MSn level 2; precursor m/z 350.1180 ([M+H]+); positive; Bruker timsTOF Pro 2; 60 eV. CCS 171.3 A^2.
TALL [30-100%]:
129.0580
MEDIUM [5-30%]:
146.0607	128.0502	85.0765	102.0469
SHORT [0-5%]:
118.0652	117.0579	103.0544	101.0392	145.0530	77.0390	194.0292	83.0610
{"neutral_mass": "349.1096", "precursor_ion": "C16H20N3O4S+", "fragments": "129.0580 C9H7N+; 128.0502 C9H6N+; 85.0765 C4H9N2+", "formula": "C16H19N3O4S", "rdbe": "9", "name": "(2S)-2-hydroxy-1-[4-(isoquinoline-5-sulfonyl)piperazin-1-yl]propan-1-one", "smiles": "CC(O)C(=O)N1CCN(S(=O)(=O)c2cccc3cnccc23)CC1"}
